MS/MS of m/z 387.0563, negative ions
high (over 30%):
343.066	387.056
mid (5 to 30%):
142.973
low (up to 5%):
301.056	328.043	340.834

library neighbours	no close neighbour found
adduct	[M-H]-
neutral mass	388.0648
candidate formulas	C20H12N4O3S (+1.5 ppm), C11H12F4N4O7 (-1.6 ppm), C11H16Cl2F2N6O3 (+1.7 ppm), C12H22ClN2O6PS (+2.8 ppm), C19H17ClN2O3S (-3.3 ppm); 108 CHNOPSFCl formulas within 5 ppm
formula	C19H17ClN2O3S
fragments	343.066 C18H16ClN2OS-; 328.043 C17H13ClN2OS-; 142.973 C6H4ClS-
class	Indolyl carboxylic acids and derivatives
smiles	CC(=O)Nc1cccc2c1c(Sc1ccc(Cl)cc1)c(C)n2CC(=O)O
instrument	Orbitrap ID-X
collision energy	NCE 15
